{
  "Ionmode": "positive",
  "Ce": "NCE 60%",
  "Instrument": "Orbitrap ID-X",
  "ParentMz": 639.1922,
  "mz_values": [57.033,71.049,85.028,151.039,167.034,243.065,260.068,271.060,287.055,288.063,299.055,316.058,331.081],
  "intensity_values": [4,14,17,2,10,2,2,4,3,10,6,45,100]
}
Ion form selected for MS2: [M+H]+. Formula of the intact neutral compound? C29H34O16. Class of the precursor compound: Phenylpropanoids and polyketides / Flavonoids. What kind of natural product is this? Shikimates and Phenylpropanoids; Flavonoids; Flavonols. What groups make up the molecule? phenol; alcohol; methoxy; glycoside; benzene ring. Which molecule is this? Ombuoside. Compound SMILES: COc1cc(O)c2c(=O)c(OC3OC(COC4OC(C)C(O)C(O)C4O)C(O)C(O)C3O)c(-c3ccc(OC)c(O)c3)oc2c1. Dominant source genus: Gynostemma.
